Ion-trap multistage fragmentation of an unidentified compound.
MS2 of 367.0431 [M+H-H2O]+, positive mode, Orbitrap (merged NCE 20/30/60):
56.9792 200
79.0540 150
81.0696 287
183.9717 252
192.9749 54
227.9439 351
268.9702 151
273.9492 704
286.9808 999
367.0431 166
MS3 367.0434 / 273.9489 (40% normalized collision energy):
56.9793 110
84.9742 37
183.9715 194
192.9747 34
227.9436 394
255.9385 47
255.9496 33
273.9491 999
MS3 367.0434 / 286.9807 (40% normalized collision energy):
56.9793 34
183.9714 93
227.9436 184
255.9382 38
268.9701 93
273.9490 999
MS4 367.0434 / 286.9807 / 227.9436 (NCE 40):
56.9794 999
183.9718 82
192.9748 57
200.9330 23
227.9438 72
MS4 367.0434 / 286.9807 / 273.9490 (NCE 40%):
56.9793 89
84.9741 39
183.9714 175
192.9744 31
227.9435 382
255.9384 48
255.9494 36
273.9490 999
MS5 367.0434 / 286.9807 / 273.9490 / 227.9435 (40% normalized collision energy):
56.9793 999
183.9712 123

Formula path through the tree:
C17H17Cl2N2OS+, minus C6H8 gives C11H9Cl2N2OS+, minus C2H5NO gives C9H4Cl2NS+
FORMULA: C17H18Cl2N2O2S
SMILES: CN(CC1(O)CCCC1)C(=O)c1csc(-c2ccc(Cl)cc2Cl)n1
